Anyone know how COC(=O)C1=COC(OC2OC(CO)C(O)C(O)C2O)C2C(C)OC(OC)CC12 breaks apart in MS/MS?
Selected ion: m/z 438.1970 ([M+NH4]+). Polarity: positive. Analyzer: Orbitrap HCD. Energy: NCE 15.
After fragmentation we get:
>30%: [227.0919]
5-30%: [183.0653 / 195.0653 / 209.0812]
<5%: [239.1494]
